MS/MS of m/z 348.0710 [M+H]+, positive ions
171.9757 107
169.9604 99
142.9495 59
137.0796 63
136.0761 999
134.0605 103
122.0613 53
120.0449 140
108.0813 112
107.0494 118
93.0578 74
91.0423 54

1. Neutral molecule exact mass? 347.0633
2. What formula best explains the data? C16H18BrN3O
3. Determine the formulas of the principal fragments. 171.9757 C6H7BrN+; 169.9604 C6H5BrN+; 136.0761 C8H10NO+; 134.0605 C8H8NO+; 120.0449 C7H6NO+; 108.0813 C7H10N+; 107.0494 C7H7O+; 93.0578 C6H7N+
4. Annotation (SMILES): Oc1ccccc1N1CCN(Cc2cncc(Br)c2)CC1
5. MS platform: Bruker timsTOF Pro 2
6. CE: 60 eV
7. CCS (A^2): 179.8
